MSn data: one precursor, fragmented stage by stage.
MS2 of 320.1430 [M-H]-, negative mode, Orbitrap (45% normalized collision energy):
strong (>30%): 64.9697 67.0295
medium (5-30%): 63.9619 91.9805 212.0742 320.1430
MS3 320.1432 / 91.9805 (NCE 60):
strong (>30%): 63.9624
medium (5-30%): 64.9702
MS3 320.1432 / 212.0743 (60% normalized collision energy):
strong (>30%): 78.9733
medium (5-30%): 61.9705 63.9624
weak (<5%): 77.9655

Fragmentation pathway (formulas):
C16H22N3O2S-, minus C15H20N2 gives CH2NO2S-
C16H22N3O2S-, minus C6H8N2 gives C10H14NO2S-
Proposed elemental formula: C16H23N3O2S
Structure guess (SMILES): Cc1cc(C)c(C)c(S(=O)(=O)NCCCn2ccnc2)c1C
